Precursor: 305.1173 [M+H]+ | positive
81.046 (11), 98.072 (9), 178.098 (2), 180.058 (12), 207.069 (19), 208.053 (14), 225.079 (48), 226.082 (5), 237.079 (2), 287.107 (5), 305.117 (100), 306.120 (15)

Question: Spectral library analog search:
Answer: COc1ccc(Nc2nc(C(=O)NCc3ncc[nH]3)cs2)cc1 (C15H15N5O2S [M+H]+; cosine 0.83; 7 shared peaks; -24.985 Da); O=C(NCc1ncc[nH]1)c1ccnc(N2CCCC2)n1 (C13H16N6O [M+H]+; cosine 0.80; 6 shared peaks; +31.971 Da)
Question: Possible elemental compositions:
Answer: C20H16O3 (+0.3 ppm), C15H19F3OS (-2.8 ppm), C15H17ClN4O (+3.1 ppm), C8H19F2N4O4P (-3.9 ppm), C7H18F2N6O3S (-9.5 ppm); 50 CHNOPSFCl formulas within 10 ppm
Question: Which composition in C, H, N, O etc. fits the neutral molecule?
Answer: C15H17ClN4O
Question: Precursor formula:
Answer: C15H18ClN4O+
Question: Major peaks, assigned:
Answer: 287.107 C15H16ClN4+; 225.079 C11H14ClN2O+; 208.053 C11H11ClNO+; 207.069 C11H12ClN2+; 180.058 C10H11ClN+; 98.072 C4H8N3+; 81.046 C4H5N2+
Question: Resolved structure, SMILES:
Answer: O=C(NCc1c[nH]cn1)C1CCN(c2ccccc2Cl)C1
Question: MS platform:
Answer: Bruker timsTOF Pro 2
Question: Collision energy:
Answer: 20 eV
Question: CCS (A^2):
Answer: 171.7
